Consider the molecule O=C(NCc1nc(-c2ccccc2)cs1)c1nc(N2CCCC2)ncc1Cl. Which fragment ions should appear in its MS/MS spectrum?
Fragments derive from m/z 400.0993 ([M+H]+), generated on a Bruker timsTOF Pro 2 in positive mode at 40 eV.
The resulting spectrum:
mz[134.019]=58
mz[147.027]=3
mz[174.038]=100
mz[182.048]=14
mz[184.055]=10
mz[186.061]=2
Ion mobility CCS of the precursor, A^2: 197.6
